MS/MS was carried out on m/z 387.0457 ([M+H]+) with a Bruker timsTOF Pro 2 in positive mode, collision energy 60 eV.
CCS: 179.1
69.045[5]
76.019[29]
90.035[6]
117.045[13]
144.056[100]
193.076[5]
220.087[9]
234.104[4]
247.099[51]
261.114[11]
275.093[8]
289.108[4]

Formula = C17H15BrN4O2
Fragments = 275.093 C16H11N4O+; 261.114 C16H13N4+; 247.099 C15H11N4+; 193.076 C13H9N2+; 144.056 C8H6N3+; 90.035 C6H4N+; 76.019 C5H2N+; 69.045 C3H5N2+
Smiles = c1cnc(C(=O)Nc2c(C)cc(Br)cc2OC)cc1-n1cccn1
